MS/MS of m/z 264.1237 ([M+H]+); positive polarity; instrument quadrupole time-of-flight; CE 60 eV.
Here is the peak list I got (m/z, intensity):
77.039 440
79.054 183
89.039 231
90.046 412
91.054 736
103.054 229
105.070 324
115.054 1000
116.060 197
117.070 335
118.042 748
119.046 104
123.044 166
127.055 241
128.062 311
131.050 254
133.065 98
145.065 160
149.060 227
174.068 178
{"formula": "C14H17NO4", "smiles": "O=C(O)CN1CCCC1c1cccc2c1OCCO2"}
